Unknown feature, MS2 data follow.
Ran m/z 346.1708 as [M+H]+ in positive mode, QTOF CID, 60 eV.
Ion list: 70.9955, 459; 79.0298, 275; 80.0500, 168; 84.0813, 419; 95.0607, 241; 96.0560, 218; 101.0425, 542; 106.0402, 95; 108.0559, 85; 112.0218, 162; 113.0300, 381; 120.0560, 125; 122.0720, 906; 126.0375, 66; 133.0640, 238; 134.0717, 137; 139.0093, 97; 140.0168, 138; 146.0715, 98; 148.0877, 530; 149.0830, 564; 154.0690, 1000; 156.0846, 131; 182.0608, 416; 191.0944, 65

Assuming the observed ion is [M+H]+, M is 346.1708 - 1.0073 = 345.1635 Da.
The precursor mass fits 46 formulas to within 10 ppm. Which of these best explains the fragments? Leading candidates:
C14H24FN5O2S +0.1 ppm, 94%
C15H28N3O2PS -1.3 ppm, 94%
C17H23N5OS +3.5 ppm, 99%
In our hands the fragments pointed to C17H23N5OS: +3.5 ppm, RDBE 9.
Main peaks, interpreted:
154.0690 C8H12NS+, loss of C9H12N4O
149.0830 C7H9N4+, loss of C10H15NOS
148.0877 C8H10N3+, loss of C9H14N2OS
122.0720 C6H8N3+, loss of C11H16N2OS
113.0300 C5H7NS+, loss of C12H17N4O
96.0560 C4H6N3+, loss of C13H18N2OS
95.0607 C5H7N2+, loss of C12H17N3OS
80.0500 C5H6N+, loss of C12H18N4OS
79.0298 C4H3N2+, loss of C13H21N3OS
These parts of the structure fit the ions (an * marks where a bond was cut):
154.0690 *c1sc(CCCC)nc1C
148.0877 *CCN(CC*)c1ncccn1
113.0300 *Cc1nc(C)c(*)s1
96.0560 *N(*)c1ncccn1
This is 2-[4-(2-butyl-4-methyl-1,3-thiazole-5-carbonyl)piperazin-1-yl]pyrimidine (C17H23N5OS): CCCCc1nc(C)c(C(=O)N2CCN(c3ncccn3)CC2)s1
